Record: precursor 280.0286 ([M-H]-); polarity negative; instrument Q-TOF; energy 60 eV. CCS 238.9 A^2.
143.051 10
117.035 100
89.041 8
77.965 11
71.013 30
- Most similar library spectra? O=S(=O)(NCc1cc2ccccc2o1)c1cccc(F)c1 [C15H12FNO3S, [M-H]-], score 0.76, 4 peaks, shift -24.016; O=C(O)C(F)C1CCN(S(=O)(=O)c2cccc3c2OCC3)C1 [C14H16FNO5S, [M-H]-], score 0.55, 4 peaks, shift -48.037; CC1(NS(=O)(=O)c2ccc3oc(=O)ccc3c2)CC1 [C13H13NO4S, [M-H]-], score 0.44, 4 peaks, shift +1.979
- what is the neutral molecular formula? C12H11NO5S
- Which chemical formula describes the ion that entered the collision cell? C12H10NO5S-
- What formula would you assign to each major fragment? 117.035 C8H5O-; 89.041 C7H5-; 77.965 NO2S-; 71.013 C3H3O2-
- Structure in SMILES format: O=C(O)C1CCN1S(=O)(=O)c1cc2ccccc2o1
